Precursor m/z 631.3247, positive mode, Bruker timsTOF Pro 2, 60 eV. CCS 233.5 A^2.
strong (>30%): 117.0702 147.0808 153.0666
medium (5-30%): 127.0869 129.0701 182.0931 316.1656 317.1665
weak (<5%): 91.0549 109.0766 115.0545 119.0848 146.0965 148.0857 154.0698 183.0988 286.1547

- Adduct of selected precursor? [2M+H]+
- What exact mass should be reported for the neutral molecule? 315.1583
- Identify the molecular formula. C17H21N3O3
- What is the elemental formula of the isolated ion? C34H43N6O6+
- Which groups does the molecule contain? alcohol; nitrile; urea; benzene ring; pyrrolidine
- Candidate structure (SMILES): N#CCC1(O)CCN(C(=O)NCc2cccc3c2CCOC3)C1
